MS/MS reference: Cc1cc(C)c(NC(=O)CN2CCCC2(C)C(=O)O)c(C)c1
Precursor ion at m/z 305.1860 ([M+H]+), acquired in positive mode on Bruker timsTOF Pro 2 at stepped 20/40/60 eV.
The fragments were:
84.0815 (20), 96.0816 (31), 114.0922 (45), 124.0768 (3), 142.0874 (87), 161.0845 (3), 259.1809 (100), 305.1863 (25)
CCS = 173.3
